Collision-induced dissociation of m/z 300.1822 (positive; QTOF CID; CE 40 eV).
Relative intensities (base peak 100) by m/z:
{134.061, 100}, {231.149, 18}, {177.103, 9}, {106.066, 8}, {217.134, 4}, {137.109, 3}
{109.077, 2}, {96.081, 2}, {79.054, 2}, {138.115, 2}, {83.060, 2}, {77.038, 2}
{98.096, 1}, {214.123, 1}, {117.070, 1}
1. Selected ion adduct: [M+H]+
2. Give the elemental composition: C16H21N5O
3. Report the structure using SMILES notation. C1CCCC(Cn2ccnn2)N1Cc1cccc(C(N)=O)c1
